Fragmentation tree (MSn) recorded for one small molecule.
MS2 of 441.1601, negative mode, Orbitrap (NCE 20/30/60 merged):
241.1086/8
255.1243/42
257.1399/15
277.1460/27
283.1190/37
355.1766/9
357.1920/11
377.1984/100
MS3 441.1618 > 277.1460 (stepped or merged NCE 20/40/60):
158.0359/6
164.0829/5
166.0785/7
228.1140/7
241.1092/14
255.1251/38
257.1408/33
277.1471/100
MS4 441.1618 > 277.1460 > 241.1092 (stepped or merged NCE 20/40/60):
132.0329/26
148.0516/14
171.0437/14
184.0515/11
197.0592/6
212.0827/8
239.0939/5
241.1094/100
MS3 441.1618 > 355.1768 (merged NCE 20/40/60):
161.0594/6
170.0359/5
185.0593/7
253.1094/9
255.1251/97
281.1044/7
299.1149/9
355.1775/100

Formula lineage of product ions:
C19H26FN4O5S- -(FH3O2S)-> C19H23N4O3-
Question: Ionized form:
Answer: [M-H]-
Question: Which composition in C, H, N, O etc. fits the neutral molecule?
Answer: C19H27FN4O5S
Question: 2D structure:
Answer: CN1c2cc(F)c(NC(=O)C3CCCN(C(=O)OC(C)(C)C)C3)cc2N(C)S1(=O)=O
